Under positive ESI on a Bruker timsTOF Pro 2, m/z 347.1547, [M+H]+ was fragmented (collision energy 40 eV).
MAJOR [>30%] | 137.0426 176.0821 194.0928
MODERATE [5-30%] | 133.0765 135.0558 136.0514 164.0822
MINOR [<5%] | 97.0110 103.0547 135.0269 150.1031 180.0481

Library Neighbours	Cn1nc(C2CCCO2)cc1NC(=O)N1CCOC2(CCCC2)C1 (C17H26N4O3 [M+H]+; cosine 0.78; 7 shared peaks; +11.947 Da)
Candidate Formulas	C17H22N4O2S (+3.1 ppm), C12H22F4N4OS (+6.9 ppm), C12H20F2N8S (-7.4 ppm), C19H23ClN2O2 (+7.6 ppm); 67 CHNOPSFCl formulas within 10 ppm
Formula	C17H22N4O2S
Precursor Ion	C17H23N4O2S+
Smiles	Cn1nc(C2CCCO2)cc1NC(=O)N1CCCC1c1cccs1
